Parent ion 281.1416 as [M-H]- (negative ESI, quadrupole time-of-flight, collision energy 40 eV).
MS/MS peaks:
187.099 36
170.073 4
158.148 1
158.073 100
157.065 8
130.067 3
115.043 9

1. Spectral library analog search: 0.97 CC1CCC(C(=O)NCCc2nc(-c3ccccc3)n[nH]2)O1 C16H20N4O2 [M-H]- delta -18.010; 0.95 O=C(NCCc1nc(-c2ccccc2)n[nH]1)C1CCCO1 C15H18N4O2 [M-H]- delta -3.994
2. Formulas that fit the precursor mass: C16H18N4O (+2.9 ppm), C14H23N2O2P (-3.0 ppm), C11H24FN2O3P (-7.0 ppm); 19 CHNOPSFCl formulas within 10 ppm
3. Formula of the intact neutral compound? C16H18N4O
4. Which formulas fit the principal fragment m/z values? 187.099 C10H11N4-, 170.073 C10H8N3-, 158.073 C9H8N3-
5. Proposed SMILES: O=C(NCCc1nc(-c2ccccc2)n[nH]1)C1CC=CC1
